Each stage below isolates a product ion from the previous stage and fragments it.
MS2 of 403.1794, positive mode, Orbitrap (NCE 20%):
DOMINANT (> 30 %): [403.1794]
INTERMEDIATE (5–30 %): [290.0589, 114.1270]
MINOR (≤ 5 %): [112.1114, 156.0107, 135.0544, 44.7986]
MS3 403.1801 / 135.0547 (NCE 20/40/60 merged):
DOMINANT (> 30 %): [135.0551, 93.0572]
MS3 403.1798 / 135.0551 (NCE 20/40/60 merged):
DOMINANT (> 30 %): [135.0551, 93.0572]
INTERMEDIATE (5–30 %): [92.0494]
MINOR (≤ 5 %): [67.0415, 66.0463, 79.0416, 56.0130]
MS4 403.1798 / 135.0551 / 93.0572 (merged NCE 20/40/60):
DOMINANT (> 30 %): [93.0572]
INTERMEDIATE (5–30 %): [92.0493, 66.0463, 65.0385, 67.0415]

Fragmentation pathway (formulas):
C20H27N4O3S+, minus C13H20N2O2S gives C7H7N2O+, minus CNO gives C6H7N+
Adduct	[M+H]+
Formula	C20H26N4O3S
Smiles	CC1CC(C)CN(S(=O)(=O)c2ccc(NC(=O)NCc3cccnc3)cc2)C1
